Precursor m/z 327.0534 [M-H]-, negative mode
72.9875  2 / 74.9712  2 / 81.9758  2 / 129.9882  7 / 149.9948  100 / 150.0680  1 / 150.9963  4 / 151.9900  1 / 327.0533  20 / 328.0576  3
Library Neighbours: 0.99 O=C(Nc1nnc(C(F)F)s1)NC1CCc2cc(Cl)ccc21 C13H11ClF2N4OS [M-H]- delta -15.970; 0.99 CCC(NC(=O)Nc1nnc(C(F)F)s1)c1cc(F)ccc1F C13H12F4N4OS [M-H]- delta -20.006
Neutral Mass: 328.0606
Candidate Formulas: C13H11F3N4OS (+0.3 ppm), C11H8N10OS (+1.1 ppm), C8H17F4N2O3PS (-8.2 ppm), C18H11ClF2N2 (+8.5 ppm); 92 CHNOPSFCl formulas within 10 ppm
Formula: C13H11F3N4OS
Fragments: 149.9948 C3H2F2N3S-, 129.9882 C3HFN3S-
Smiles: O=C(Nc1nnc(C(F)F)s1)NC1CC1c1ccc(F)cc1
Instrument: Bruker timsTOF Pro 2
Collision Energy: stepped 20/40/60 eV
Ccs: 171.1
